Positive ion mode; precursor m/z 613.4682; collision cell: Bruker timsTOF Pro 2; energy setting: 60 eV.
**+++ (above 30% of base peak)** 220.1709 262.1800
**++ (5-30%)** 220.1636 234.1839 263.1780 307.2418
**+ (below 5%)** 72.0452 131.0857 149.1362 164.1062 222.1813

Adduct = [2M+H]+
Formula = C18H30N2O2
Precursor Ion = C36H61N4O4+
Fragments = 262.1800 C16H24NO2+; 234.1839 C15H24NO+; 220.1709 C14H22NO+; 164.1062 C10H14NO+; 131.0857 C10H11+; 72.0452 C3H6NO+
Smiles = CCNC(=O)CC12CC3CC(C1)CC(CC(=O)NCC)(C3)C2
